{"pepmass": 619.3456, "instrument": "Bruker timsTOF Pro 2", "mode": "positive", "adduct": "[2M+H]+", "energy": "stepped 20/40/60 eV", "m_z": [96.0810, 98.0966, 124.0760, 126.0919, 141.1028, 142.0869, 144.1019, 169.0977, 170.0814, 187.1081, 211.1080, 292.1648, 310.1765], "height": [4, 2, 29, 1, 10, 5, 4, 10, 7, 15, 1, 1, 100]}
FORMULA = C15H23N3O4
SMILES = CC1CC(C(=O)O)CN(C(=O)NC2CC(=O)N(C3CC3)C2)C1
